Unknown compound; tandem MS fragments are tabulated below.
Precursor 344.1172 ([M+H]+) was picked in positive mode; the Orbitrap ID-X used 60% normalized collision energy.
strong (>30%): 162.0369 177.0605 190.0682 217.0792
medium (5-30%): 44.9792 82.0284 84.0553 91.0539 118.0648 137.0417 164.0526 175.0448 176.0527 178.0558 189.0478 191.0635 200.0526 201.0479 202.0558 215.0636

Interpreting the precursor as [M+H]+ gives M = 344.1172 - 1.0073, i.e. 343.1099 Da.
32 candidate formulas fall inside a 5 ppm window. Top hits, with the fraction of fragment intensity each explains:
C16H17N5O2S -1.1 ppm, 100%
C8H19ClFN9OS -1.9 ppm, 98%
C13H18FN5O3S -4.4 ppm, 100%
Tie-break: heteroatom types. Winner C16H17N5O2S (-1.1 ppm, RDBE 11); runner-up C13H18FN5O3S needs more element kinds.
Product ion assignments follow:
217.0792 C12H13N2S+, loss of C4H5N3O2
190.0682 C11H12NS+, loss of C5H6N4O2
178.0558 C9H10N2S+, loss of C7H8N3O2
164.0526 C9H10NS+, loss of C7H8N4O2
162.0369 C9H8NS+, loss of C7H10N4O2
So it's O(C(=O)c1cn(C)nn1)C1CN(c2nc3c(C)ccc(C)c3s2)C1, which fits C16H17N5O2S.
